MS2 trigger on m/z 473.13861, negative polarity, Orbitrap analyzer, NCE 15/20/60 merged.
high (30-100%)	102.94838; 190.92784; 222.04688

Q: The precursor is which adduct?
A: [M+Cl]-
Q: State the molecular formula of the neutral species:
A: C26H22N4O3
Q: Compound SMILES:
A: Cc1noc(C)c1-c1cnc2c(-c3ccc(C(=O)O)cc3)cn(C(C)c3ccccn3)c2c1
